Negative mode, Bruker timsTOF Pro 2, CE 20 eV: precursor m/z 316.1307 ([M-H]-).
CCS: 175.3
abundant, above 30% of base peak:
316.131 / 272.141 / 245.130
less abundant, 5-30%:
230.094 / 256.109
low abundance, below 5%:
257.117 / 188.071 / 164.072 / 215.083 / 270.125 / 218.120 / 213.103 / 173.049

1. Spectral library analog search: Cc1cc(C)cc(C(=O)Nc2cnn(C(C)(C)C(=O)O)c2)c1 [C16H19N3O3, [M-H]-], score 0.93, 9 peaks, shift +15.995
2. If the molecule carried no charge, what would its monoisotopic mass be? 317.1376
3. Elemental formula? C16H19N3O4
4. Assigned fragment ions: 272.141 C15H18N3O2-; 256.109 C14H14N3O2-; 230.094 C12H12N3O2-; 164.072 C9H10NO2-
5. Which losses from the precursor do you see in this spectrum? CO2 (carbon dioxide) to 272.141
6. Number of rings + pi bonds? 9
7. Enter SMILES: n1(C(C)(C)C(=O)O)cc(NC(=O)c2ccc(C)c(OC)c2)cn1
8. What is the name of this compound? 2-[4-(3-methoxy-4-methylbenzamido)-1H-pyrazol-1-yl]-2-methylpropanoic acid
